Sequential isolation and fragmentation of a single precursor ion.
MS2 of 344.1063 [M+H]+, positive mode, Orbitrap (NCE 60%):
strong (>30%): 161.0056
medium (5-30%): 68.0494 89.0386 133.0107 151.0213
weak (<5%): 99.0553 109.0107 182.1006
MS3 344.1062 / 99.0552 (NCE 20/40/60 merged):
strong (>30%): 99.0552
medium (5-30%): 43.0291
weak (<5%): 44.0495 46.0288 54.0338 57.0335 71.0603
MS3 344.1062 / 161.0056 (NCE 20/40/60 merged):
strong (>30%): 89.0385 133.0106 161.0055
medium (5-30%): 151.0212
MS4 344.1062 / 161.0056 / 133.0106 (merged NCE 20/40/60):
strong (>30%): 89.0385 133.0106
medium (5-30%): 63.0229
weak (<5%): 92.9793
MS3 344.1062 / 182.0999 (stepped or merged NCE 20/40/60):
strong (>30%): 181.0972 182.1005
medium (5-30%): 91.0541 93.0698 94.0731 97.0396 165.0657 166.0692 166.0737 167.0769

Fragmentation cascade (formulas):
C17H18N3O3S+, minus C13H11NO2S gives C4H7N2O+
C17H18N3O3S+, minus C8H13N3O2 gives C9H5OS+, minus CO gives C8H5S+
Question: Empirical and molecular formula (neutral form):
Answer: C17H17N3O3S
Question: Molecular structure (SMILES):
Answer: CCc1nnc(C2CC(O)CN2C(=O)c2csc3ccccc23)o1
